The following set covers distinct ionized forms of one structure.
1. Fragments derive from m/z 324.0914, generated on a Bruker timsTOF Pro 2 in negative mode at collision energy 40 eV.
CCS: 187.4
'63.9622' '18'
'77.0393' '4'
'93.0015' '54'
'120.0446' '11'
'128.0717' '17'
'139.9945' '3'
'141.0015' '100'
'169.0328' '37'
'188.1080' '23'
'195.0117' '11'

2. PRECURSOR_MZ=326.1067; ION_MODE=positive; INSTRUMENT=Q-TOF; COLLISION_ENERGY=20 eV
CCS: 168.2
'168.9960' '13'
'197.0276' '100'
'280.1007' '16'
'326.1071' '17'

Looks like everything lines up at 325.0987 from 324.0914 as [M-H]-, 325.0994 from 326.1067 as [M+H]+ neutral.
Molecular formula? C15H19NO5S. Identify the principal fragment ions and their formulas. from the [M-H]- precursor, 188.1080 C12H14NO-, 169.0328 C8H9O2S-, 141.0015 C6H5O2S-, 93.0015 C2H5O2S-, 63.9622 O2S-. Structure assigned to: 1-[2-(ethanesulfonyl)benzoyl]-3-methylpyrrolidine-3-carboxylic acid. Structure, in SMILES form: CCS(=O)(=O)c1ccccc1C(=O)N1CCC(C)(C(=O)O)C1.
